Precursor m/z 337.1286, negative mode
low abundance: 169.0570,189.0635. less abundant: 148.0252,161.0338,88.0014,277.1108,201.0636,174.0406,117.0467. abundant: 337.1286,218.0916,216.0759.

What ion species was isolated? [M-H]-. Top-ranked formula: C16H17F3N4O. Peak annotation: 218.0916 C9H11F3N3-, 216.0759 C9H9F3N3-, 148.0252 C5H3F3N2-. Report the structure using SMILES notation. Cc1cccnc1C(=O)N1CCCC(c2ncc(C(F)(F)F)[nH]2)C1. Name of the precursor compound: 3-methyl-2-{3-[5-(trifluoromethyl)-1H-imidazol-2-yl]piperidine-1-carbonyl}pyridine. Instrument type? Bruker timsTOF Pro 2. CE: 40 eV. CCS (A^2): 172.1.
